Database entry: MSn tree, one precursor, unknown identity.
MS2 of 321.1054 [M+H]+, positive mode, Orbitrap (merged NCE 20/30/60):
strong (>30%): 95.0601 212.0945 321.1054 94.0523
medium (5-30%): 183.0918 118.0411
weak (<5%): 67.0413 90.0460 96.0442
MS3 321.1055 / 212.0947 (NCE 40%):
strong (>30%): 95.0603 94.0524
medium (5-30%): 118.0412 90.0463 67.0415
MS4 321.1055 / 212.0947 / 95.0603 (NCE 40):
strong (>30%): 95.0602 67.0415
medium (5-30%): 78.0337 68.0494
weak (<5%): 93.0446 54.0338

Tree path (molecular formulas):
C19H17N2OS+, minus C6H5S gives C13H12N2O+, minus C8H5O gives C5H7N2+
formula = C19H16N2OS
smiles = O=C(Nc1ccncc1)C(Sc1ccccc1)c1ccccc1
name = 2-phenyl-2-(phenylsulfanyl)-N-(pyridin-4-yl)acetamide
